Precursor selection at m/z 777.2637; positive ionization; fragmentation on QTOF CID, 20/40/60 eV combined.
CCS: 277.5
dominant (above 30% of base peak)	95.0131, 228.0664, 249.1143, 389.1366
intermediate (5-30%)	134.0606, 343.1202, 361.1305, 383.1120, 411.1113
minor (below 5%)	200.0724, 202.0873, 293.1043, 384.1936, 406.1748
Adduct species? [2M+H]+. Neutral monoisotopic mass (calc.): 388.1284. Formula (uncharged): C20H16N6O3. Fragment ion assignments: 389.1366 C20H17N6O3+; 228.0664 C13H10NO3+; 202.0873 C12H12NO2+; 134.0606 C8H8NO+; 95.0131 C5H3O2+. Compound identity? N-(2-methyl-5-{[3-(1H-1,2,3,4-tetrazol-1-yl)phenyl]carbamoyl}phenyl)furan-2-carboxamide. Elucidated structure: Cc1ccc(C(=O)Nc2cccc(-n3cnnn3)c2)cc1NC(=O)c1ccco1.
